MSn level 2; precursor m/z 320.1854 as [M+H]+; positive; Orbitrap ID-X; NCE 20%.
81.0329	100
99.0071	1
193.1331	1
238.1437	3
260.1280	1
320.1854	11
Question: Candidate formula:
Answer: C18H25NO4
Question: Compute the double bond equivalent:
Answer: 7
Question: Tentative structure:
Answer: CCCOC(=O)C1C2C=CC3(CN(C4CCCCC4)C(=O)C13)O2
Question: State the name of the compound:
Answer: propyl 2-cyclohexyl-1-oxo-1,2,3,6,7,7a-hexahydro-3a,6-epoxyisoindole-7-carboxylate
